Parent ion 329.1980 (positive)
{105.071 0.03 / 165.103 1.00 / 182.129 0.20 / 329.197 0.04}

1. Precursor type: [M+H]+
2. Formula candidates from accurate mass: C18H24N4O2 (+2.4 ppm), C16H29N2O3P (-2.6 ppm), C12H26F2N4O4 (-4.5 ppm), C10H29ClN8S (-5.2 ppm), C13H24F4N4O (+6.4 ppm); 30 CHNOPSFCl formulas within 10 ppm
3. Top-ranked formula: C18H24N4O2
4. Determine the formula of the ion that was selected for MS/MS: C18H25N4O2+
5. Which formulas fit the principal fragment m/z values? 182.129 C9H16N3O+; 165.103 C9H13N2O+; 105.071 C8H9+
6. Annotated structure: Cc1cccc(CNC(=O)NC2CCCOC2c2cnn(C)c2)c1
7. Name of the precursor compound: 1-[(2R,3S)-2-(1-methyl-1H-pyrazol-4-yl)oxan-3-yl]-3-[(3-methylphenyl)methyl]urea
8. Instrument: Bruker timsTOF Pro 2
9. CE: 20 eV
10. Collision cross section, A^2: 182.8
